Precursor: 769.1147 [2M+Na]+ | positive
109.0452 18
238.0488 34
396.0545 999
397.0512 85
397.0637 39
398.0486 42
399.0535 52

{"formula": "C16H12FN5O3S", "groups": "amide, sulfonamide, benzene ring, aryl fluoride", "smiles": "O=C(NCc1ccc(F)cc1)c1nc2n(n1)-c1ccccc1S(=O)(=O)N2", "instrument": "Bruker timsTOF Pro 2", "collision_energy": "60 eV", "ccs": "268.3"}
